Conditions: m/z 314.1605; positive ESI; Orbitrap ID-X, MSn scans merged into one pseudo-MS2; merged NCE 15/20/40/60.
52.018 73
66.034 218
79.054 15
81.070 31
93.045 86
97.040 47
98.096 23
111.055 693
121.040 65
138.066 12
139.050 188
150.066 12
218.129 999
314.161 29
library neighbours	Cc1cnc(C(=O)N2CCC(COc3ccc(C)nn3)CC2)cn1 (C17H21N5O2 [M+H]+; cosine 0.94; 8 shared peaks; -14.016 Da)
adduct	[M+H]+
candidate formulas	C16H27NOS2 (-0.6 ppm), C11H19F4N5O (+2.1 ppm), C16H19N5O2 (-2.1 ppm), C13H25F2NO3S (+2.9 ppm), C8H21ClFN9O (-3.0 ppm); 12 CHNOPSFCl formulas within 5 ppm
formula	C16H19N5O2
groups	amide; piperidine; pyrimidine
smiles	Cc1cnc(C(=O)N2CCC(COc3ncccn3)CC2)cn1
